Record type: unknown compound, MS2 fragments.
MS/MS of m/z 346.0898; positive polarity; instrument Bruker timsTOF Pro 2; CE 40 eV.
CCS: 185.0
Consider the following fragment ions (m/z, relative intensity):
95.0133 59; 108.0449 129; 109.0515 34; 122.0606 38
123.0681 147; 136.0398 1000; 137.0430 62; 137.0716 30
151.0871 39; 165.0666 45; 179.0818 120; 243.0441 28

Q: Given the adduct [M+H]+, what is the neutral mass? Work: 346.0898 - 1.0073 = 345.0825 Da.
Mass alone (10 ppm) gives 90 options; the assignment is C13H19N3O4S2, error +2.4 ppm, RDBE 6.
Consistent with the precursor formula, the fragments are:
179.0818 C9H11N2O2+, loss of C4H9NO2S2
165.0666 C8H9N2O2+, loss of C5H11NO2S2
151.0871 C8H11N2O+, loss of C5H9NO3S2
137.0716 C7H9N2O+, loss of C6H11NO3S2
136.0398 C7H6NO2+, loss of C6H14N2O2S2
108.0449 C6H6NO+, loss of C7H14N2O3S2
Correct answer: c1cc(OC)ncc1C(=O)NCCS(=O)(=O)N1CCSCC1 with formula C13H19N3O4S2
